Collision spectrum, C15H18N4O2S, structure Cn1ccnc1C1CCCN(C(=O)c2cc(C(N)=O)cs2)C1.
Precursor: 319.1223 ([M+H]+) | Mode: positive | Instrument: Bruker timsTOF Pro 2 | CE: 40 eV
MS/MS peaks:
mz = [319.1224, 302.0961, 274.1003, 192.1137, 153.9964, 149.1080, 110.9903]
abundance = [9, 21, 6, 40, 100, 20, 7]
Collision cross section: 175.8
